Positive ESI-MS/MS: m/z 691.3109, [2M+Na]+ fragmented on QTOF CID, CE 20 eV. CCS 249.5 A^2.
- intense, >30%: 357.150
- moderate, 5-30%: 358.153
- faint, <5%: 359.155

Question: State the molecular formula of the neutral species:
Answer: C17H20F2N4O
Question: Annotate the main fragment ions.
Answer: 357.150 C17H20F2N4NaO+
